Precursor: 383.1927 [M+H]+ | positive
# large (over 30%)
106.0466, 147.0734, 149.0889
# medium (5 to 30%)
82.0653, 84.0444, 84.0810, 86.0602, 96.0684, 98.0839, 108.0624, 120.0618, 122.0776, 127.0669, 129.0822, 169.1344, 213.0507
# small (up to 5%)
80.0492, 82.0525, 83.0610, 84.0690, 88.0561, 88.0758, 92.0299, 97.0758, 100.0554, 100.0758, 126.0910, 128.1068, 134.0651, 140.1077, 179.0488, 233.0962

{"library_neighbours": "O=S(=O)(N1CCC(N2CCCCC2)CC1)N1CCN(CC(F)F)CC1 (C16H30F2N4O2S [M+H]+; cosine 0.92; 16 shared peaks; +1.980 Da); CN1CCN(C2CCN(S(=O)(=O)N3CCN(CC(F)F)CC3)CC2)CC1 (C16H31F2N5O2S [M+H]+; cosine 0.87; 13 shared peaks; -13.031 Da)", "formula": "C15H28F2N4O3S", "fragments": "149.0889 C6H11F2N2+; 147.0734 C6H9F2N2+; 120.0618 C5H8F2N+; 106.0466 C4H6F2N+; 84.0444 C4H6NO+", "groups": "tertiary amine, sulfonamide, piperidine, piperazine, morpholine", "smiles": "C1CN(S(=O)(=O)N2CCC(N3CCOCC3)CC2)CCN1CC(F)F", "instrument": "Bruker timsTOF Pro 2", "collision_energy": "60 eV", "ccs": "185.6"}
